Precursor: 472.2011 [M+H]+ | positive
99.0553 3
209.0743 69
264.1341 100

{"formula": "C23H29N5O4S", "smiles": "CCN(Cc1nc2cc(OC)c(OC)cc2c(=O)[nH]1)C(=O)NCCN1CCc2sccc2C1", "instrument": "Orbitrap ID-X", "collision_energy": "20% (normalized)"}
